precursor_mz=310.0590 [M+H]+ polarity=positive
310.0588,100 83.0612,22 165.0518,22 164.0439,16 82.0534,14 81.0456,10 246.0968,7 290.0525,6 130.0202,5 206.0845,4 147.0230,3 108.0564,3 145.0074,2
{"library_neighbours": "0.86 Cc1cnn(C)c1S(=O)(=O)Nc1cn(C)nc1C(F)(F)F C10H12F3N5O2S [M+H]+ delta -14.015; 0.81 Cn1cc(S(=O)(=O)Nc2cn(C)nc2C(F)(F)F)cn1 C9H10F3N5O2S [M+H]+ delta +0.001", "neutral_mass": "309.0507", "candidate_formulas": "C8H9F2N5O6 (-1.2 ppm), C9H10F3N5O2S (+3.2 ppm), C7H17Cl2N3O6 (+7.4 ppm); 67 CHNOPSFCl formulas within 10 ppm", "formula": "C9H10F3N5O2S", "fragments": "290.0525 C9H10F2N5O2S+; 164.0439 C5H5F3N3+; 130.0202 C4H2F2N3+; 83.0612 C4H7N2+; 82.0534 C4H6N2+", "groups": "sulfonamide; imidazole; pyrazole; trifluoromethyl", "smiles": "Cn1cnc(S(=O)(=O)Nc2cn(C)nc2C(F)(F)F)c1", "instrument": "Bruker timsTOF Pro 2", "collision_energy": "stepped 20/40/60 eV", "ccs": "158.6"}
